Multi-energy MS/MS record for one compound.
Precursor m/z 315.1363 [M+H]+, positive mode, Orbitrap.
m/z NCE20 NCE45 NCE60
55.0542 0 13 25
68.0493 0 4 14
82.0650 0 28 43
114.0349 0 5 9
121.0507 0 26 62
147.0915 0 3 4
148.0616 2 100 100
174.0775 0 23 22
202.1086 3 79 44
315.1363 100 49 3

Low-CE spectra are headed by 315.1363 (C15H16FN6O+); high-CE spectra are headed by 148.0616 (C6H6N5+).
fragments: 202.1086 C10H12N5+; 174.0775 C8H8N5+; 148.0616 C6H6N5+; 121.0507 C5H5N4+; 82.0650 C5H8N+; 68.0493 C4H6N+; 55.0542 C4H7+
formula: C15H15FN6O
smiles: Fc1ccc(OCC2CCN(c3ccc4nncn4n3)C2)nc1
